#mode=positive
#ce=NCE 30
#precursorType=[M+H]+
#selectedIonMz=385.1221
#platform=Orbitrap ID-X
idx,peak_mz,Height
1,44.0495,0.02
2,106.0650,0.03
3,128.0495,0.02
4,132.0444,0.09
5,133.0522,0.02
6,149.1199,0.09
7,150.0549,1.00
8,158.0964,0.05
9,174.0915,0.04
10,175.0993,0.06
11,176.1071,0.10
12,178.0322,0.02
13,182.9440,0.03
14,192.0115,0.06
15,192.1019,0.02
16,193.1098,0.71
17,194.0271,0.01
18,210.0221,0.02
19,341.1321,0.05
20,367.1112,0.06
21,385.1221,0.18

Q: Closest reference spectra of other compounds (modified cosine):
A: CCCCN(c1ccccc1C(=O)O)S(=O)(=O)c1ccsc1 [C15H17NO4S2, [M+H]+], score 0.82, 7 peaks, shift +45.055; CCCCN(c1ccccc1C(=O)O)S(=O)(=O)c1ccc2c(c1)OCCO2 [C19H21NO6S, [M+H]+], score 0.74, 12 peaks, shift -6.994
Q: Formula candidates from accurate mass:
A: C15H23F2O7P (-0.3 ppm), C20H20N2O4S (+1.2 ppm), C21H13FN6O (+3.5 ppm); 77 CHNOPSFCl formulas within 5 ppm
Q: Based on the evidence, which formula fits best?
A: C20H20N2O4S
Q: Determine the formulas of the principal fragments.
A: 367.1112 C20H19N2O3S+; 193.1098 C11H15NO2+; 192.0115 C9H6NO2S+; 176.1071 C11H14NO+; 175.0993 C11H13NO+; 150.0549 C8H8NO2+; 149.1199 C10H15N+; 132.0444 C8H6NO+
Q: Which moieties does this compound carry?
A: carboxylic acid; aniline nitrogen; sulfonamide; benzene ring; pyridine
Q: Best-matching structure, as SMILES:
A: CCCCN(c1ccccc1C(=O)O)S(=O)(=O)c1cccc2cccnc12
Q: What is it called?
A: 2-[butyl(quinolin-8-ylsulfonyl)amino]benzoic acid
